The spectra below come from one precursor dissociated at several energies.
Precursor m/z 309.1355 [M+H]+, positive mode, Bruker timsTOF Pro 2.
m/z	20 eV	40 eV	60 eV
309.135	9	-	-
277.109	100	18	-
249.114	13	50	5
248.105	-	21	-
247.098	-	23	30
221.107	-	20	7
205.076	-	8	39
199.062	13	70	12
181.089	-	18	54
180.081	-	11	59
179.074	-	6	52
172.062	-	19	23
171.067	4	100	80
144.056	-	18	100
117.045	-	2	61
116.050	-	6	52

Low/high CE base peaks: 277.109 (C16H13N4O+) / 144.056 (C8H6N3+).
{"fragments": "277.109 C16H13N4O+, 249.114 C15H13N4+, 247.098 C15H11N4+, 199.062 C10H7N4O+, 181.089 C13H11N+, 180.081 C13H10N+, 179.074 C13H9N+, 171.067 C9H7N4+", "formula": "C17H16N4O2", "smiles": "COC(C(=O)Nc1cccc(-c2nnc[nH]2)c1)c1ccccc1"}
